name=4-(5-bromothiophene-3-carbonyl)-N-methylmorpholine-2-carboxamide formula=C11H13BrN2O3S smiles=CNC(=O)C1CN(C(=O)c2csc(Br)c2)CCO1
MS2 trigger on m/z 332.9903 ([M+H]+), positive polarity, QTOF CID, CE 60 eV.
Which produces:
[81.9878[81%] C4H2S+,116.9330[6%],160.9056[36%] C4H2BrS+,188.9005[100%] C5H2BrOS+]
Collision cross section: 162.6
